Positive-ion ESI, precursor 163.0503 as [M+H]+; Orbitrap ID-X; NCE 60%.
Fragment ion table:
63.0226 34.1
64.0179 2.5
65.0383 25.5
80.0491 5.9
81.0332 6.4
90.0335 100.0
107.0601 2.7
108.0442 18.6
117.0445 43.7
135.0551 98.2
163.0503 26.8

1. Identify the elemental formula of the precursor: C8H7N2O2+
2. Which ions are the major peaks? 135.0551 C7H7N2O+; 117.0445 C7H5N2+
3. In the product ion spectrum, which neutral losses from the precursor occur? CO (carbon monoxide) to 135.0551, CH2O2 (formic acid (or H2O + CO)) to 117.0445
4. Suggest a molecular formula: C8H6N2O2
5. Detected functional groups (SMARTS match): carboxylic acid; pyridine; imidazole
6. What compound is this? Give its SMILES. O=C(O)c1cccn2ccnc12
